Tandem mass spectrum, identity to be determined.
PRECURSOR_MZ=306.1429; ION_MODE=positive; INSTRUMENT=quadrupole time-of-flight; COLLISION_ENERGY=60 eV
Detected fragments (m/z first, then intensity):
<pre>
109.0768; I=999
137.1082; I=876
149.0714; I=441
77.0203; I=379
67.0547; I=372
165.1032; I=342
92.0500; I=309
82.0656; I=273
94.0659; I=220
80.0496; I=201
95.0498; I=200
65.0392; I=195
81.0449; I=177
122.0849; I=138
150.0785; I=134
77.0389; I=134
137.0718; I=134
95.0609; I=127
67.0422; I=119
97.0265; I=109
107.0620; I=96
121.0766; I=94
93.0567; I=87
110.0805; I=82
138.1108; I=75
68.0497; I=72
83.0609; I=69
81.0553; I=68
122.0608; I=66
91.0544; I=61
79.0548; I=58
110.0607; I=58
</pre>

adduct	[M+H]+
formula	C13H18F3N3O2
rdbe	5
groups	amide; trifluoromethyl
smiles	CCc1n[nH]c(=O)c(CNC(=O)C(C)C(F)(F)F)c1CC
name	N-[(5,6-diethyl-3-oxo-2,3-dihydropyridazin-4-yl)methyl]-3,3,3-trifluoro-2-methylpropanamide
